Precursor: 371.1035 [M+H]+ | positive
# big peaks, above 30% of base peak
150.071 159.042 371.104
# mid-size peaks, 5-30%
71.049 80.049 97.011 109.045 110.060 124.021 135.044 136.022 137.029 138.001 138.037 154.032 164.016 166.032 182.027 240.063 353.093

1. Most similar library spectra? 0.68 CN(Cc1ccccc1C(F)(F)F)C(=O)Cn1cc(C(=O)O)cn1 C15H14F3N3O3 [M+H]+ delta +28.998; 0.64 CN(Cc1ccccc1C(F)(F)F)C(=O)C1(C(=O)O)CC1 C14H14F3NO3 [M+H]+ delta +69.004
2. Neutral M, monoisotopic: 370.0963
3. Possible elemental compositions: C17H17F3N2O2S (-0.2 ppm), C19H21ClF2OS (-2.0 ppm), C13H21Cl2FN4O3 (-3.4 ppm); 68 CHNOPSFCl formulas within 5 ppm
4. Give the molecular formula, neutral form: C17H17F3N2O2S
5. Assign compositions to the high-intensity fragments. 353.093 C17H16F3N2OS+; 159.042 C8H6F3+; 150.071 C9H9FN+; 137.029 C7H7NS+; 136.022 C7H6NS+
6. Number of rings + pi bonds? 9
7. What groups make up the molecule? amide; benzene ring; thiazole; trifluoromethyl
8. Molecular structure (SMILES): CN(Cc1ccccc1C(F)(F)F)C(=O)c1cnc(C2CCCO2)s1
9. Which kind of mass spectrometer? Orbitrap ID-X
10. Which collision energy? merged NCE 20/45/60
